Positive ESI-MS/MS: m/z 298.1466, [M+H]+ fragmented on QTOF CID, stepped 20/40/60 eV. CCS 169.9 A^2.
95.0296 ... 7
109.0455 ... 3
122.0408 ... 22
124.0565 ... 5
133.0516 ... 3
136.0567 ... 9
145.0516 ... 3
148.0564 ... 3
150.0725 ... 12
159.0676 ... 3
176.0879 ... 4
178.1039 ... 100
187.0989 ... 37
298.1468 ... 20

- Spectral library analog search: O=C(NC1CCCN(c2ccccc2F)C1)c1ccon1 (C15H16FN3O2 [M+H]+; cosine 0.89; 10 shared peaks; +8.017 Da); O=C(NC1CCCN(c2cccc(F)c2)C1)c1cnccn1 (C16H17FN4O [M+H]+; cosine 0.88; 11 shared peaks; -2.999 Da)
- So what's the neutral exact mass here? 297.1390
- Formulas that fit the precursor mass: C16H16FN5 (+1.2 ppm), C15H21ClFN3 (-5.0 ppm), C12H24FNO4S (-5.7 ppm); 22 CHNOPSFCl formulas within 10 ppm
- what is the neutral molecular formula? C16H16FN5
- Annotate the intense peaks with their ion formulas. 187.0989 C10H11N4+; 178.1039 C11H13FN+; 150.0725 C9H9FN+; 136.0567 C8H7FN+; 122.0408 C7H5FN+
- Peaks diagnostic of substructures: 109.0455 = fluorobenzyl
- What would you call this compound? 5-{[1-(2-fluorophenyl)piperidin-3-yl]amino}pyrazine-2-carbonitrile
- Suggested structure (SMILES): N#Cc1cnc(NC2CCCN(c3ccccc3F)C2)cn1
